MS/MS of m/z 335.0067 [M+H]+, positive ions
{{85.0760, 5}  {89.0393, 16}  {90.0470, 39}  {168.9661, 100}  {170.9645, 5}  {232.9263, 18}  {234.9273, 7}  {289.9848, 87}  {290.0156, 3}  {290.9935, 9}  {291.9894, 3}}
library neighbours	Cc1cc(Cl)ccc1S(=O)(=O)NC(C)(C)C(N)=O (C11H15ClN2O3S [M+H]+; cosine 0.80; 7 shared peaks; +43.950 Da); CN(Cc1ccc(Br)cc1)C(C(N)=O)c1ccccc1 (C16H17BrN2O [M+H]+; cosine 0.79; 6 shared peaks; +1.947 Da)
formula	C11H15BrN2O3S
fragments	289.9848 C10H13BrNO2S+; 168.9661 C7H6Br+; 90.0470 C7H6+
groups	amide; sulfonamide; benzene ring; aryl bromide
smiles	CCN(CC(N)=O)S(=O)(=O)c1cc(C)cc(Br)c1
name	2-(N-ethyl-3-bromo-5-methylbenzenesulfonamido)acetamide
instrument	Bruker timsTOF Pro 2
collision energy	20/40/60 eV combined
ccs	164.4
